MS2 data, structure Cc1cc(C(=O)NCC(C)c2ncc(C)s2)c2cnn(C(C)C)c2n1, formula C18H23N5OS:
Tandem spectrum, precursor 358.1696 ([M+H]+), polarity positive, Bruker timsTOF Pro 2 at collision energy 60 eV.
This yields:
73.011;13.1 77.039;2.6 78.034;2.6 79.055;2.2 100.022;9.5 105.045;9.3 106.043;3.5 106.066;4.7 108.057;2.2 112.022;7.3
117.046;2.2 126.038;2.2 132.057;46.1 133.064;46.5 134.072;23.0 140.054;100.0 159.079;2.6 174.104;20.4 177.078;2.2 189.078;13.2
